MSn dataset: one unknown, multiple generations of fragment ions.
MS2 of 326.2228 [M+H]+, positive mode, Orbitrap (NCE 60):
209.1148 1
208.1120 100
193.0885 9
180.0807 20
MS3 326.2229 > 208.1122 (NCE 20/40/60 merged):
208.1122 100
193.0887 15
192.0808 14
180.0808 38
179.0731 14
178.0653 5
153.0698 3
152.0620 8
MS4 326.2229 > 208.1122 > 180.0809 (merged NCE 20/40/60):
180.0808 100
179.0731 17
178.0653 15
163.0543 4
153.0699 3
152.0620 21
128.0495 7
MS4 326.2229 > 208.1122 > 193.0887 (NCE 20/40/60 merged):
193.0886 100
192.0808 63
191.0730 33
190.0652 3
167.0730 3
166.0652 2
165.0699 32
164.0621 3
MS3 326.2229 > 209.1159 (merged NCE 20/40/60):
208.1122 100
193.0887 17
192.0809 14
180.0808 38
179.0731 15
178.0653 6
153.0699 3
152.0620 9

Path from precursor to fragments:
C20H28N3O+ -(C5H14N2O)-> C15H14N+ -(C2H4)-> C13H10N+
C20H28N3O+ -(C5H14N2O)-> C15H14N+ -(CH3)-> C14H11N+
1. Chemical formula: C20H27N3O
2. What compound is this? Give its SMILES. CCn1c2ccccc2c2cc(CNCCNCC(C)O)ccc21
